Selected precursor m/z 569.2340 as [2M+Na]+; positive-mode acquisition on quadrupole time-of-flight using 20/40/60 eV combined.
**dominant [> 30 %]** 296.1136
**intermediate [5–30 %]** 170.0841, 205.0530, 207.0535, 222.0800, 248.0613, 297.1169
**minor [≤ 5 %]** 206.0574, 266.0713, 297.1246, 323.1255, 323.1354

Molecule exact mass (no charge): 273.1226
Based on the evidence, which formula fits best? C13H15N5O2
Assigned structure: O=C(Nc1cccc(-n2cnnn2)c1)C1CCOCC1
